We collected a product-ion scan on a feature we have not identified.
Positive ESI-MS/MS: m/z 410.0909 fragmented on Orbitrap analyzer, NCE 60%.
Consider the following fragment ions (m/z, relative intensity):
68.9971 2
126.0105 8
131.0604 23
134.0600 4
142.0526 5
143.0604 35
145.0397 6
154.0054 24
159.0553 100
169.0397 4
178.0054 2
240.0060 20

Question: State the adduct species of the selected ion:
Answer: [M+H]+
Question: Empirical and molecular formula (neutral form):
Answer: C21H16ClN3O4
Question: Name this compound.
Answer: Cdc7-IN-1
Question: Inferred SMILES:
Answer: O=C(OCC)c1c(Nc2ccccc2Cl)oc(C=C2C=Nc3ncccc32)c1O
